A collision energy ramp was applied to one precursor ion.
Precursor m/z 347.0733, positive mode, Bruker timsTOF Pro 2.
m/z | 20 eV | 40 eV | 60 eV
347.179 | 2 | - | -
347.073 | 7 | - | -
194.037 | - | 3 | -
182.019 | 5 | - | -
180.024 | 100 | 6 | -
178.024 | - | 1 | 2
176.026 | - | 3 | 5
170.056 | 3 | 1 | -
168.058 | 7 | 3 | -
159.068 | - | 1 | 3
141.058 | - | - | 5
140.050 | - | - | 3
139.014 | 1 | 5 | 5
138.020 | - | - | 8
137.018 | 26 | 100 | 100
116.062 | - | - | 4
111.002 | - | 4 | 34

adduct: [M+H]+
formula: C16H15ClN4OS
smiles: O=C(NCc1cn2ccsc2n1)N1CCc2ccc(Cl)cc2C1
